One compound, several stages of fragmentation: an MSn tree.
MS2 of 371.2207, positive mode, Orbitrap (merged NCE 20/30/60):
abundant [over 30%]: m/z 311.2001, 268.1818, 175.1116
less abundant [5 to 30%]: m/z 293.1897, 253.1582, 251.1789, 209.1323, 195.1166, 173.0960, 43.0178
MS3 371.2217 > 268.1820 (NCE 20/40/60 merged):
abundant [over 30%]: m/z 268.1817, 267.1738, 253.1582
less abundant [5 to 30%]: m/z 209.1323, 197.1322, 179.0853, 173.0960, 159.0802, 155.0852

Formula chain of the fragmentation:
C23H31O4+ -(C4H7O3)-> C19H24O+
Precursor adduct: [M+H]+
Formula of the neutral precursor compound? C23H30O4
Annotation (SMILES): CC(=O)OC1(C(C)=O)CCC2C3C=C(C)C4=CC(=O)CCC4C3CCC21C
Any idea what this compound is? Nomegestrol acetate
